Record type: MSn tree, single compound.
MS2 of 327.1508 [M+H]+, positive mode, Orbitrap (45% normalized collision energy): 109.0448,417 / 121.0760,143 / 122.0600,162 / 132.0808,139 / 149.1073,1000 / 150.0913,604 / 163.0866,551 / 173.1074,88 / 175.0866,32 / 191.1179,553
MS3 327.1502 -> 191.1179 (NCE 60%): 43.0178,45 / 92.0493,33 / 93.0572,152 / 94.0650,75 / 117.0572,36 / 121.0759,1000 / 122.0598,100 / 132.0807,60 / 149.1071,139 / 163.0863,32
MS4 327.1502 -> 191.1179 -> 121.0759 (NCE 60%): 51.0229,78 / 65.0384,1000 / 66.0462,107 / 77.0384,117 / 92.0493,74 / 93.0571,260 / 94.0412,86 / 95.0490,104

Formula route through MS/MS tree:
C19H20FN2O2+ -(C8H5FO)-> C11H15N2O+ -(C4H6O)-> C7H9N2+
- Molecular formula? C19H19FN2O2
- Output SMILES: CC(=O)Nc1cccc2c1CCCN2C(=O)Cc1cccc(F)c1
